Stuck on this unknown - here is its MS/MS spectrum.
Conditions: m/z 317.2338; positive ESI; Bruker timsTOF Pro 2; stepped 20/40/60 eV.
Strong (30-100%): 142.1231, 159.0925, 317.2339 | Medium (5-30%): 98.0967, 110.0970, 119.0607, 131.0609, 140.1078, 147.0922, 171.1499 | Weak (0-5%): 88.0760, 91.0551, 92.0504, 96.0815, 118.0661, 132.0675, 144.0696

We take [M+H]+, so the intact neutral weighs 317.2338 - 1.0073 = 316.2265 Da.
Got 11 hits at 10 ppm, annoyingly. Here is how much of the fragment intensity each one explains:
C18H28N4O +0.7 ppm, 98%
C15H29FN4O2 -2.9 ppm, 58%
C16H33N2O2P -4.6 ppm, 57%
C17H33ClN2O -5.1 ppm, 56%
Going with C18H28N4O here - most fragments fit it, +0.7 ppm off, RDBE 7.
Identify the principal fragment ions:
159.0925 C10H11N2+, loss of C8H18N2O
147.0922 C9H11N2+, loss of C9H18N2O
142.1231 C8H16NO+, loss of C10H13N3
140.1078 C8H14NO+, loss of C10H15N3
119.0607 C7H7N2+, loss of C11H22N2O
The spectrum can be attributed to 2-[4-({[(1-ethyl-1H-1,3-benzodiazol-2-yl)methyl]amino}methyl)piperidin-1-yl]ethan-1-ol, C18H28N4O, CCn1c(CNCC2CCN(CCO)CC2)nc2ccccc21.
Be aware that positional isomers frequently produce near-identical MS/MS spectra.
